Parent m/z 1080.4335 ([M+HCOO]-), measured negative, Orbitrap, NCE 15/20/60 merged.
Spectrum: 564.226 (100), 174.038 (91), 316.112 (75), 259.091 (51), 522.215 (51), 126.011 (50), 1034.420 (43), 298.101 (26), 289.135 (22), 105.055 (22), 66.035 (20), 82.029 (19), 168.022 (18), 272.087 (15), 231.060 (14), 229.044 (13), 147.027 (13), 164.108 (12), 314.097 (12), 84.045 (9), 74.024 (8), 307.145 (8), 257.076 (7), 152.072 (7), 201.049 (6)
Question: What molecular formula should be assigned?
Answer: C55H66ClN7O9S
Question: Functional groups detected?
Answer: amide; alcohol; aniline nitrogen; benzene ring; pyrrolidine; thiazole; aryl chloride
Question: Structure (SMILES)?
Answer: CC(=O)N1c2ccc(-c3ccc(C(=O)NCCOCCOCCOCC(=O)NC(C(=O)N4CC(O)CC4C(=O)NCc4ccc(-c5scnc5C)cc4)C(C)(C)C)cc3)cc2C(Nc2ccc(Cl)cc2)CC1C
Question: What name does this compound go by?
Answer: MZP-54
